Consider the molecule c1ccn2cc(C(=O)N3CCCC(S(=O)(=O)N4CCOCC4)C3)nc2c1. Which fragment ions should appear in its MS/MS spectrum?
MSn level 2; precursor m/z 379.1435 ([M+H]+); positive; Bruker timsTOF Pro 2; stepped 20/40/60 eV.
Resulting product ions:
• 90.034/5
• 117.045/17
• 145.040/100
• 163.050/2
• 174.067/2
• 228.114/26
• 292.075/3
• 379.144/86
